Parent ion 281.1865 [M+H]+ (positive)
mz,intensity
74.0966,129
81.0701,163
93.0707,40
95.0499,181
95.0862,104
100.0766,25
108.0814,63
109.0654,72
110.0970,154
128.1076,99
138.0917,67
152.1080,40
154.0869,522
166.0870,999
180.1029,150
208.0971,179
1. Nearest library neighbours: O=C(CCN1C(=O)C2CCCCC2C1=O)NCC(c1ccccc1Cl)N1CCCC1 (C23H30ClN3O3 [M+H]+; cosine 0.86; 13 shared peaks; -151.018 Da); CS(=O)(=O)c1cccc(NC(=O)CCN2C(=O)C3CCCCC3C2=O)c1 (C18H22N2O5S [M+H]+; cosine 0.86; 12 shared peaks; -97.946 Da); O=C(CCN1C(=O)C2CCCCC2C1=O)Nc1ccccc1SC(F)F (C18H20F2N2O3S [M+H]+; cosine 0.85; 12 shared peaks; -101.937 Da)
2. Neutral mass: 280.1787
3. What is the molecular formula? C15H24N2O3
4. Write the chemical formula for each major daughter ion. 208.0971 C11H14NO3+, 166.0870 C9H12NO2+, 154.0869 C8H12NO2+, 95.0499 C6H7O+, 81.0701 C6H9+
5. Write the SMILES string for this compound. CCN(CC)C(=O)CCN1C(=O)C2CCCCC2C1=O
6. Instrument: Bruker timsTOF Pro 2
7. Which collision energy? 40 eV
8. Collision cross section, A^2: 167.2
